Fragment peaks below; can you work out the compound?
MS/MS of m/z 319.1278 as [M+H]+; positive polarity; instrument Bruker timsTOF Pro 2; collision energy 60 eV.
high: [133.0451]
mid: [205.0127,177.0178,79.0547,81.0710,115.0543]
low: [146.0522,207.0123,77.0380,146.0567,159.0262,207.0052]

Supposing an [M+H]+ ion, M works out to 319.1278 - 1.0073 = 318.1205 Da.
Accurate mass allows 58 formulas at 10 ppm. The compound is C17H19FN2OS (+1.0 ppm, 9 rings plus double bonds).
Annotated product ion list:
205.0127 C11H6FOS+, loss of C6H14N2
177.0178 C10H6FS+, loss of C7H14N2O
81.0710 C6H9+, loss of C11H11FN2OS
79.0547 C6H7+, loss of C11H13FN2OS
Assign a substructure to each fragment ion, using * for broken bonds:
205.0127 *C(=O)c1cc(-c2ccc(F)cc2)cs1
177.0178 *c1cc(-c2ccc(F)cc2)cs1
81.0710 *C1CCC(*)CC1
The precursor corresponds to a C17H19FN2OS species with structure NC1CCC(NC(=O)c2cc(-c3ccc(F)cc3)cs2)CC1.
